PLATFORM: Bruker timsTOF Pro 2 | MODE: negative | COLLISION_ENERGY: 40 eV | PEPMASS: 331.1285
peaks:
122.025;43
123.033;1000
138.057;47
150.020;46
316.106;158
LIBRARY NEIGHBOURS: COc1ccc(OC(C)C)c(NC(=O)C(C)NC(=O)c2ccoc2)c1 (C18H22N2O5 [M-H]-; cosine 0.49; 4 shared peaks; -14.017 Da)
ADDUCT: [M-H]-
CANDIDATE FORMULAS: C15H19F3N2O3 (+3.0 ppm), C20H19F3O (-9.1 ppm), C10H18ClFN10 (-9.2 ppm); 63 CHNOPSFCl formulas within 10 ppm
FORMULA: C15H19F3N2O3
SMILES: COc1ccc(O)c(NC(=O)CN2CCC(C(F)(F)F)CC2)c1
NAME: N-(2-hydroxy-5-methoxyphenyl)-2-[4-(trifluoromethyl)piperidin-1-yl]acetamide
